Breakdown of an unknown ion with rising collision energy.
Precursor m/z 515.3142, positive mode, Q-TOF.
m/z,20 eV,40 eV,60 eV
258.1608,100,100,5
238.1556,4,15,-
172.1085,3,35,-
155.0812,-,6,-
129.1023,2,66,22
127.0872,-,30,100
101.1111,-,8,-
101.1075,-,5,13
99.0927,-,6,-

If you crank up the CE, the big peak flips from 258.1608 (C12H21FN3O2+) to 127.0872 (C6H11N2O+).
{"adduct": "[2M+H]+", "fragments": "258.1608 C12H21FN3O2+, 172.1085 C7H14N3O2+, 129.1023 C6H13N2O+, 127.0872 C6H11N2O+, 101.1075 C5H13N2+", "formula": "C12H20FN3O2", "smiles": "C1C(=O)N(CC)CCN1C(=O)NC1CC(C)(F)C1", "name": "4-ethyl-N-(3-fluoro-3-methylcyclobutyl)-3-oxopiperazine-1-carboxamide"}
